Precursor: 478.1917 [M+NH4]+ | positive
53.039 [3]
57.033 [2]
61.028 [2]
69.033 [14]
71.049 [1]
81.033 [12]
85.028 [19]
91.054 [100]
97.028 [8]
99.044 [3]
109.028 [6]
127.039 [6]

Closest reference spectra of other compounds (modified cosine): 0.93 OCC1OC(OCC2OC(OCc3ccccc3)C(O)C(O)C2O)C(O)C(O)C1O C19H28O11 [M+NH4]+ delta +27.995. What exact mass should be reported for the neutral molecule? 460.1581. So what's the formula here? C20H28O12. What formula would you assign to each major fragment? 91.054 C7H7+; 85.028 C4H5O2+; 69.033 C4H5O+. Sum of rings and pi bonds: 7. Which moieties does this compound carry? ester, alcohol, glycoside, benzene ring. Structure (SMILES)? O=C(Cc1ccccc1)OCC1OC(OC2OC(CO)C(O)C(O)C2O)C(O)C(O)C1O. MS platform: Orbitrap ID-X. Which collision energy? NCE 60.
